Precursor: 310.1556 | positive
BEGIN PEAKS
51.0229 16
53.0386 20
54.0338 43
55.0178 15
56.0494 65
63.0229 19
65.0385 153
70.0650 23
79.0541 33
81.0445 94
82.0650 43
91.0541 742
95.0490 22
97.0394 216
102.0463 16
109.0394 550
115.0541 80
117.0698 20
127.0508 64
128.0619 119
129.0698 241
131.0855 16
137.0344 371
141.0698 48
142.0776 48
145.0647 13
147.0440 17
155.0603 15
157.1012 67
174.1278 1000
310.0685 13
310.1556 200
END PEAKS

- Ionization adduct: [M+H]+
- Which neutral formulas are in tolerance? C10H21ClFN7O (+1.0 ppm), C18H19N3O2 (+1.9 ppm), C17H24ClNO2 (-4.0 ppm), C10H23N5O4S (+4.0 ppm); 15 CHNOPSFCl formulas within 5 ppm
- From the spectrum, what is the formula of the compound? C18H19N3O2
- 2D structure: C1(c2ccccc2)CC2(C1)CN(C(=O)Cn1ncccc1=O)C2
- Instrument: Orbitrap ID-X, MSn scans merged into one pseudo-MS2
- Collision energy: NCE 15/20/40/60 merged
